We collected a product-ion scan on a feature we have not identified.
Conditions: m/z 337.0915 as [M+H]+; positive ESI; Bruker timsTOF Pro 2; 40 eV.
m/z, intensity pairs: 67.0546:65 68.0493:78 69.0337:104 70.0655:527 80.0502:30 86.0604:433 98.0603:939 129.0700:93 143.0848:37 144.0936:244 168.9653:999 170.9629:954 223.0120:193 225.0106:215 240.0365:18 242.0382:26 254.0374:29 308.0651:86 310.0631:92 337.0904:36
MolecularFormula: C16H21BrN2O
Structure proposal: O=C(NCC1(c2cccc(Br)c2)CCC1)C1CCNC1
